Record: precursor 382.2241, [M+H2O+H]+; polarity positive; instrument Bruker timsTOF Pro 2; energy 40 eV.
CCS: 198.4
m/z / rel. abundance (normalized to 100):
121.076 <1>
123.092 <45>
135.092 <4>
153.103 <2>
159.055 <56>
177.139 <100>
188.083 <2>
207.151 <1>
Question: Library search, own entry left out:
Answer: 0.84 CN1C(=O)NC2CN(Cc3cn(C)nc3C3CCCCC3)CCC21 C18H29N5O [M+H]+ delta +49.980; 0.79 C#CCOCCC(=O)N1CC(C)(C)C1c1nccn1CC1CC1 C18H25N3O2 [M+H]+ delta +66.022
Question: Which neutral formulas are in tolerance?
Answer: C21H25N5O (+1.0 ppm), C13H26F5N5O (+1.4 ppm), C21H33NS2 (+2.2 ppm), C15H29F4NO4 (+8.2 ppm); 32 CHNOPSFCl formulas within 10 ppm
Question: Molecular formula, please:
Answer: C21H25N5O
Question: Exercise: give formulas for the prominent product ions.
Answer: 177.139 C11H17N2+; 159.055 C9H7N2O+; 123.092 C7H11N2+
Question: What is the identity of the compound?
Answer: 3-{2-[1-(cyclopropylmethyl)-1H-imidazol-2-yl]-3,3-dimethylazetidine-1-carbonyl}-1-methyl-1H-indazole
Question: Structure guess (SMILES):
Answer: Cn1nc(C(=O)N2CC(C)(C)C2c2nccn2CC2CC2)c2ccccc21
